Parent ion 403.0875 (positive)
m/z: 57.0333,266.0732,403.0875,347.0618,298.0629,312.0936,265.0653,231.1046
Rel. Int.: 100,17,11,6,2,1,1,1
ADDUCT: [M+H]+
CANDIDATE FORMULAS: C12H15ClN8O6 (-0.2 ppm), C20H19ClN2O3S (-0.7 ppm), C12H16FN8O3PS (+3.6 ppm), C14H14F3N6O3P (-3.7 ppm); 119 CHNOPSFCl formulas within 5 ppm
FORMULA: C20H19ClN2O3S
SMILES: c1(S(N)(=O)=O)ccc(-n2c(-c3ccc(Cl)cc3)cc(C(=O)CC)c2C)cc1
INSTRUMENT: Orbitrap ID-X
COLLISION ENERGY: stepped or merged NCE 20/30/60
